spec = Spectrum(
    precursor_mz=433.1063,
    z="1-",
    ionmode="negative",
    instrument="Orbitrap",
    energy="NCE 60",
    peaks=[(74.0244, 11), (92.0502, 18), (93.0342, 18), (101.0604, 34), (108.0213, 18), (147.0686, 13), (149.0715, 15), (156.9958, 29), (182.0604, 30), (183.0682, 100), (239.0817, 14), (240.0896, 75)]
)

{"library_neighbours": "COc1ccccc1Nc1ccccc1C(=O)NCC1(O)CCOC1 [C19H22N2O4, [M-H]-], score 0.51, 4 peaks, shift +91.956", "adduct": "[M-H]-", "formula": "C20H22N2O7S", "precursor_ion": "C20H21N2O7S-", "diagnostic_ions": "74.0244 = glycinate", "class": "Benzoic acids and derivatives", "name": "Sivelestat", "smiles": "CC(C)(C)C(=O)Oc1ccc(S(=O)(=O)Nc2ccccc2C(=O)NCC(=O)O)cc1"}
